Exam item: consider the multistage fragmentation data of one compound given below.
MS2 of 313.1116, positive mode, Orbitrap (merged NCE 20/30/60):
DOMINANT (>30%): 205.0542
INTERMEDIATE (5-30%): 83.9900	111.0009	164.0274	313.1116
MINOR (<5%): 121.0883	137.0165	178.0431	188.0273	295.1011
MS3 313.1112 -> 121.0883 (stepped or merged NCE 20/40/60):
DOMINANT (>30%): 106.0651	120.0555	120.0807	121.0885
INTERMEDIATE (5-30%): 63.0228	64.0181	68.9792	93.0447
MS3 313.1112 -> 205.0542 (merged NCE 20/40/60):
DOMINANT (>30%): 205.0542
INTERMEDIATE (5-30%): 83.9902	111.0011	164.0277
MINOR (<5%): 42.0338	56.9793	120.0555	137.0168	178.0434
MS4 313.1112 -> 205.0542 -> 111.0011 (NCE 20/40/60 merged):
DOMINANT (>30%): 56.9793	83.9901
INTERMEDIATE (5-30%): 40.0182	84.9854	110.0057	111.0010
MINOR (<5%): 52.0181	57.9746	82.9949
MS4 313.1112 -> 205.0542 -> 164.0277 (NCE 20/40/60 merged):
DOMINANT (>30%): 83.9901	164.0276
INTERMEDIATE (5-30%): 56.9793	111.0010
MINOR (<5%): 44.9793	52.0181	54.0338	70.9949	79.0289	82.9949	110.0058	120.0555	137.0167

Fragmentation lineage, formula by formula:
C16H17N4OS+ -(C7H8O)-> C9H9N4S+ -(C5H6N2)-> C4H3N2S+
C16H17N4OS+ -(C7H8O)-> C9H9N4S+ -(C2H3N)-> C7H6N3S+
Precursor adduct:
[M+H]+
Deduce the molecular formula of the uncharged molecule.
C16H16N4OS
Which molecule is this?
2-(3,5-dimethyl-1H-pyrazol-1-yl)-3-[(4-methoxyphenyl)sulfanyl]pyrazine
Structural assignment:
COc1ccc(Sc2nccnc2-n2nc(C)cc2C)cc1
